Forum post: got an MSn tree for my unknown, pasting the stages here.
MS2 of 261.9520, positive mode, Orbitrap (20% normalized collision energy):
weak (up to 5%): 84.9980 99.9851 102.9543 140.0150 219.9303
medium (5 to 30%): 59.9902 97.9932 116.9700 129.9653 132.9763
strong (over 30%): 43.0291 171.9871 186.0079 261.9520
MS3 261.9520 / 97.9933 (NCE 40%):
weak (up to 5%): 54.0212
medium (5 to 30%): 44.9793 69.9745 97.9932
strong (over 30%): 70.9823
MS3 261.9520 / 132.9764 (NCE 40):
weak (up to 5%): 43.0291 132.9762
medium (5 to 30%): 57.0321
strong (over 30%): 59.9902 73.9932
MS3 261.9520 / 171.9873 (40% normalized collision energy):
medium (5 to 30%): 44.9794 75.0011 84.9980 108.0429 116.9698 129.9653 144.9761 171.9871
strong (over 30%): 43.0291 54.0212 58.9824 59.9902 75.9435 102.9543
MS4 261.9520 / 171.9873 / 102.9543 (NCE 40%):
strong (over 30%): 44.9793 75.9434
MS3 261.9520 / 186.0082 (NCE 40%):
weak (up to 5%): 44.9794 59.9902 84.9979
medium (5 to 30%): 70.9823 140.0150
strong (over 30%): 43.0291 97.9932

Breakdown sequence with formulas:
C5H4N5O2S3+, minus C2H2N3O2S2 gives C3H2N2S+
C5H4N5O2S3+, minus C3HN2O2S gives C2H3N3S2+
{"adduct": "[M+H]+", "formula": "C5H3N5O2S3", "smiles": "Nc1nnc(Sc2ncc([N+](=O)[O-])s2)s1"}
